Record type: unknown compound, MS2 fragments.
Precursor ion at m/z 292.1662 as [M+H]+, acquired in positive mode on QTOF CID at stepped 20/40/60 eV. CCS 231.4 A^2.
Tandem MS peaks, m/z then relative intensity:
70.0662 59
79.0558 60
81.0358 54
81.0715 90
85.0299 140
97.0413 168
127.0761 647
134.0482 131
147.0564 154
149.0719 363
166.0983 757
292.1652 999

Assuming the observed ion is [M+H]+, M is 292.1662 - 1.0073 = 291.1589 Da.
10 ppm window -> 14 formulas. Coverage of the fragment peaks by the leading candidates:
C15H21N3O3 +2.2 ppm, 98%
C13H26NO4P -3.5 ppm, 81%
C9H22N7O2P +5.7 ppm, 80%
Note: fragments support C15H21N3O3 best. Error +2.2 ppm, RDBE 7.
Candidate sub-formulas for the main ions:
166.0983 C8H12N3O+, loss of C7H10O2
149.0719 C8H9N2O+, loss of C7H13NO2
147.0564 C8H7N2O+, loss of C7H15NO2
127.0761 C7H11O2+, loss of C8H11N3O
97.0413 C4H5N2O+, loss of C11H17NO2
Putative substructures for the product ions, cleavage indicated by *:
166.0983 *N1CCCC1c1ccc(O)nn1
149.0719 *CCCC(*)c1ccc(O)nn1
147.0564 *CCCC(*)c1ccc(O)nn1
127.0761 *C(=O)CCC1CCCO1
It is 1-[2-(6-hydroxypyridazin-3-yl)pyrrolidin-1-yl]-3-(oxolan-2-yl)propan-1-one, C15H21N3O3; SMILES string O=C(CCC1CCCO1)N1CCCC1c1ccc(O)nn1.
